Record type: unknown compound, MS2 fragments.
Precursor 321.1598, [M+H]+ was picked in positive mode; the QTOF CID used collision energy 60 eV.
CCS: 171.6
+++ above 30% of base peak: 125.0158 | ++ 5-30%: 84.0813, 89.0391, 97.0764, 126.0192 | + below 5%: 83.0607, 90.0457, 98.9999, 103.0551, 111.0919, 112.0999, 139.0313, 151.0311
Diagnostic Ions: 125.0158 = chlorobenzyl
Formula: C15H21ClN6
Groups: tertiary amine, benzene ring, piperazine, aryl chloride
Smiles: CC(c1nnnn1C)N1CCN(Cc2cccc(Cl)c2)CC1
